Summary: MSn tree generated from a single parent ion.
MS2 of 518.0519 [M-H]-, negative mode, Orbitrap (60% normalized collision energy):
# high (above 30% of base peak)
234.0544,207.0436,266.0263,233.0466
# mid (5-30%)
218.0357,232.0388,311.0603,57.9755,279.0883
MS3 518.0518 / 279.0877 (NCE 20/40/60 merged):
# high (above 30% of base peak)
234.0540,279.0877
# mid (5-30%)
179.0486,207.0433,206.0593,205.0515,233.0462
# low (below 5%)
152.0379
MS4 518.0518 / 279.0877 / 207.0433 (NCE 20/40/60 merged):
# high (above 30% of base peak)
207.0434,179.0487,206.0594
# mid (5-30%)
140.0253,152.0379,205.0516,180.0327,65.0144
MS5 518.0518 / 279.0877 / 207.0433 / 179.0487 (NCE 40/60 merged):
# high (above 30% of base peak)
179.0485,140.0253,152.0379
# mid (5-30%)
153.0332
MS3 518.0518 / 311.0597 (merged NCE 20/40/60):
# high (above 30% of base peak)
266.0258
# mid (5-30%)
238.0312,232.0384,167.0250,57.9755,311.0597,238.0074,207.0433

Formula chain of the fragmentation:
C25H17ClN5O2S2-, minus C10H6ClNS2 gives C15H11N4O2-
1. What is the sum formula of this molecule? C25H18ClN5O2S2
2. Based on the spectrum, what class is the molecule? Phenylpyridines
3. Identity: Capadenoson
4. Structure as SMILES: N#Cc1c(N)nc(SCc2csc(-c3ccc(Cl)cc3)n2)c(C#N)c1-c1ccc(OCCO)cc1
